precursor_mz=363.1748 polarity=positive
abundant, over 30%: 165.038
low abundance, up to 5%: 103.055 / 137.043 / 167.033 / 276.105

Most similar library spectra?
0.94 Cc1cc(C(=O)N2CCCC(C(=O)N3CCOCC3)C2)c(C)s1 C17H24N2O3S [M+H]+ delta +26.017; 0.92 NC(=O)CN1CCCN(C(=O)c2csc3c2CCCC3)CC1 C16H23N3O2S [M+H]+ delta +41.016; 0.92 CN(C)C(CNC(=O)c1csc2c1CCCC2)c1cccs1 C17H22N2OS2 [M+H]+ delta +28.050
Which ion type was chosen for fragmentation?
[M+H]+
Formulas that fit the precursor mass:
C19H26N2O3S (+3.1 ppm), C14H27ClN6OS (+5.4 ppm), C16H30N2O3S2 (-6.2 ppm); 71 CHNOPSFCl formulas within 10 ppm
What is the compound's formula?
C19H26N2O3S
Which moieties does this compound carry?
amide, piperidine, morpholine, thiophene
Predicted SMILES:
O=C(c1csc2c1CCCC2)N1CCCC(C(=O)N2CCOCC2)C1
MS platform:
Bruker timsTOF Pro 2
CE:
40 eV
CCS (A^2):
188.5
